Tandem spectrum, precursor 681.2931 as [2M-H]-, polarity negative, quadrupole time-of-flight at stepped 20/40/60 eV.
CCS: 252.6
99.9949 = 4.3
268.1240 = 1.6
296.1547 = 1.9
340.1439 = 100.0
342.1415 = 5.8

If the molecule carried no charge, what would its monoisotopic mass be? 341.1506. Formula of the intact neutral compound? C16H24ClN3O3. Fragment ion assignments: 340.1439 C16H23ClN3O3-, 99.9949 C4H3ClN-. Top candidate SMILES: CCN(CC(=O)O)C1CCN(C(=O)c2cc(Cl)cn2CC)CC1.
